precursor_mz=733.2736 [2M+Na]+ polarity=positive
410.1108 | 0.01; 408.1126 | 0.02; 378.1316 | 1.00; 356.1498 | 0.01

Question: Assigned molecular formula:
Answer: C20H21NO5
Question: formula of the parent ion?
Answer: C40H42N2NaO10+
Question: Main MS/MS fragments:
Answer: 378.1316 C20H21NNaO5+
Question: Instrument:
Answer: Bruker timsTOF Pro 2
Question: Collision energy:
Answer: 20 eV
Question: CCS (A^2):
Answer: 252.4
